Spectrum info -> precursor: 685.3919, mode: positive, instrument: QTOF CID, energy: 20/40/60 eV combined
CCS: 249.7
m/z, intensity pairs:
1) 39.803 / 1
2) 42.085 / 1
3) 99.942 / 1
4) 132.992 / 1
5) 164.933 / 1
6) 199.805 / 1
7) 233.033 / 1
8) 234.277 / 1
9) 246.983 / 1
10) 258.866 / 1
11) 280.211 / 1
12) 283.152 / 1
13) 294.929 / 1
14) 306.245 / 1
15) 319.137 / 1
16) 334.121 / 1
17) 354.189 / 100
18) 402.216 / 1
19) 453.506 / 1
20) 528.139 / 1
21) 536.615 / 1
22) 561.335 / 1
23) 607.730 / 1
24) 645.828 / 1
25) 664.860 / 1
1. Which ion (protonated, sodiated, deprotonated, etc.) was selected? [2M+Na]+
2. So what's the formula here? C17H25N5O2
3. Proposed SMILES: CCN1CCOC(CNC(=O)Cc2ccc[nH]2)C1c1nccn1C
